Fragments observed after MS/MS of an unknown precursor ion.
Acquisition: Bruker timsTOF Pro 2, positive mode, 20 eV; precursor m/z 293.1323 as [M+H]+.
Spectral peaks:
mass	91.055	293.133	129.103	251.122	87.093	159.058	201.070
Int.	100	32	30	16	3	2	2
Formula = C15H20N2O2S
Smiles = CC(=O)N1CCN(C(=O)CSCc2ccccc2)CC1
